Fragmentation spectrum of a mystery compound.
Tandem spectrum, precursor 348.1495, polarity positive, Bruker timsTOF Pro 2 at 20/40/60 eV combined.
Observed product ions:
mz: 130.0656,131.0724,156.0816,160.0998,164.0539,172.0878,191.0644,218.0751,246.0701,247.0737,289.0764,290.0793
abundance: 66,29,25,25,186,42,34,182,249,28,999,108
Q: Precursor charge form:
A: [M+H]+
Q: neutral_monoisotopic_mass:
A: 347.1416
Q: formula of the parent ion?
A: C16H22N5O2S+
Q: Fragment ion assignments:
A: 289.0764 C13H13N4O2S+; 246.0701 C12H12N3OS+; 218.0751 C11H12N3S+
Q: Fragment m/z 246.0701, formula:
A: C12H12N3OS+
Q: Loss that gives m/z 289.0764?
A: C3H9N
Q: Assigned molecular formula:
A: C16H21N5O2S
Q: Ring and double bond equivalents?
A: 9
Q: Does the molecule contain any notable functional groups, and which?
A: amide; urea; thioether; benzene ring
Q: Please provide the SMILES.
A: CCCNC(=O)NC(=O)CSc1nncn1-c1ccc(C)cc1C
